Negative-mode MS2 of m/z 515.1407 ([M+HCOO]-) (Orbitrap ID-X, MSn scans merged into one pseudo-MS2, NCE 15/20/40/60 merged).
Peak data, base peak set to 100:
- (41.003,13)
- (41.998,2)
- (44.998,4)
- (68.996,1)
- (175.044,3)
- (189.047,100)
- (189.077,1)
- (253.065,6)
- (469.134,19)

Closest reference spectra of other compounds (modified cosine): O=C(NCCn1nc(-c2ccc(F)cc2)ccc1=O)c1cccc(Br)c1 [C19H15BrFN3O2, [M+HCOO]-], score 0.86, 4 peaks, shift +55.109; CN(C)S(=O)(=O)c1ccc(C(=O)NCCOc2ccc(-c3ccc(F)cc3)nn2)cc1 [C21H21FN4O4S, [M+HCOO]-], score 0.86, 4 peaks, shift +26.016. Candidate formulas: C23H23FN4O4S (+0.2 ppm), C14H23F5N4O8 (-2.4 ppm), C25H30Cl2F2S (+2.5 ppm); 178 CHNOPSFCl formulas within 5 ppm. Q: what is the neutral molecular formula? C23H23FN4O4S. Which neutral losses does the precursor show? CH2O2 (formic acid from the adduct) to 469.134. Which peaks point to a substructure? 41.998 = cyanate. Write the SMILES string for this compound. O=C(NCCn1nc(-c2ccc(F)cc2)ccc1=O)c1ccc(S(=O)(=O)N2CCCC2)cc1.
